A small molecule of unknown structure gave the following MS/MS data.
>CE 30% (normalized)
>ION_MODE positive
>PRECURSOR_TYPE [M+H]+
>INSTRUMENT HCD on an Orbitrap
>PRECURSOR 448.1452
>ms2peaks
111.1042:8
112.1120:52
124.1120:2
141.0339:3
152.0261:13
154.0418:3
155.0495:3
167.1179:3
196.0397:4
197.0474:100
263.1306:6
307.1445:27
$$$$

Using [M+H]+, the arithmetic 448.1452 - 1.0073 gives 447.1379 Da for M.
Elemental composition C22H26ClN3O3S (-0.9 ppm, RDBE 11), picked from 122 formulas within 5 ppm.
Candidate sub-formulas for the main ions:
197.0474 C9H10ClN2O+, loss of C13H17NO2S
167.1179 C9H15N2O+, loss of C13H12ClNO2S
152.0261 C8H7ClN+, loss of C14H20N2O3S
112.1120 C7H14N+, loss of C15H13ClN2O3S
111.1042 C7H13N+, loss of C15H14ClN2O3S
Cleavage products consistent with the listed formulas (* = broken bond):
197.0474 *NC(=O)CN(*)c1ccc(Cl)cc1C
167.1179 *CC(=O)NN=C1CCCCCC1
152.0261 *CN(*)c1ccc(Cl)cc1C
112.1120 *N=C1CCCCCC1
Final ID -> Cc1cc(Cl)ccc1N(CC(=O)NN=C1CCCCCC1)S(=O)(=O)c1ccccc1 | C22H26ClN3O3S
Likely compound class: Benzenoids > Benzene and substituted derivatives > Sulfanilides
